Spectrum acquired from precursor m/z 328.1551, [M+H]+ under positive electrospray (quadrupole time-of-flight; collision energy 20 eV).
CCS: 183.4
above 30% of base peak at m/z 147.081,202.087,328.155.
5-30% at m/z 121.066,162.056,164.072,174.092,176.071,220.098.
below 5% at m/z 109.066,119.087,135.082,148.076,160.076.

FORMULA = C19H21NO4
SMILES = Cc1ccccc1OCC(O)COc1ccc2c(c1)CCC(=O)N2
NAME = 6-[2-hydroxy-3-(2-methylphenoxy)propoxy]-1,2,3,4-tetrahydroquinolin-2-one
